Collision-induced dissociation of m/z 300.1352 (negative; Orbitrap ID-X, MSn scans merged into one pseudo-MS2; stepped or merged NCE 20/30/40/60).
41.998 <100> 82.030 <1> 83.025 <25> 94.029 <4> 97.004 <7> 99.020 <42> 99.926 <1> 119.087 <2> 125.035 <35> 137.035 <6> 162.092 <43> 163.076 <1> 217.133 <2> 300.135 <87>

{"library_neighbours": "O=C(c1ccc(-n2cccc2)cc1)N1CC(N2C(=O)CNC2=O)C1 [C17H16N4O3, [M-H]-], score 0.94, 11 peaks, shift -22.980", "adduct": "[M-H]-", "neutral_mass": "301.1426", "formula": "C16H19N3O3", "precursor_ion": "C16H18N3O3-", "diagnostic_ions": "41.998 = cyanate", "groups": "amide; imide; urea; benzene ring", "smiles": "CCCc1ccc(C(=O)N2CC(N3C(=O)CNC3=O)C2)cc1"}
